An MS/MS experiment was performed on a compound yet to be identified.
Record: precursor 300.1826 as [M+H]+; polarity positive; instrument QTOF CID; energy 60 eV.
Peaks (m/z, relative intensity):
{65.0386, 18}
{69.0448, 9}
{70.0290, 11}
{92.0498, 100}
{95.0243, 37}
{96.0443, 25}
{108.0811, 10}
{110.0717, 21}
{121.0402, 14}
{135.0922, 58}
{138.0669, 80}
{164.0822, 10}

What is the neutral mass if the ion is [M+H]+? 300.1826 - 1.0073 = 299.1753 Da.
Candidate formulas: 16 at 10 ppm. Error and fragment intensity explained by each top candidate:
C13H22FN5O2 -1.4 ppm, 100%
C16H21N5O +2.4 ppm, 100%
C14H26N3O2P -3.1 ppm, 100%
C13H25N5OS -8.9 ppm, 100%
Coverage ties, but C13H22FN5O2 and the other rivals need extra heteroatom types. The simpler C16H21N5O is right (+2.4 ppm; RDBE 9).
Main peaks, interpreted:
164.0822 C8H10N3O+, loss of C8H12N2
138.0669 C6H8N3O+, loss of C10H14N2
135.0922 C8H11N2+, loss of C8H11N3O
121.0402 C6H5N2O+, loss of C10H17N3
110.0717 C5H8N3+, loss of C11H14N2O
95.0243 C4H3N2O+, loss of C12H19N3
92.0498 C6H6N+, loss of C10H16N4O
69.0448 C3H5N2+, loss of C13H17N3O
Matched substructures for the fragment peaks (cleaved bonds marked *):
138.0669 *N(*)c1nccc(OCC)n1
121.0402 *c1nccc(OCC)n1
95.0243 *Oc1ccnc(*)n1
92.0498 *c1cccc(C)n1
We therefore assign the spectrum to CCOc1ccnc(N2CCN(c3cccc(C)n3)CC2)n1, a compound of formula C16H21N5O.
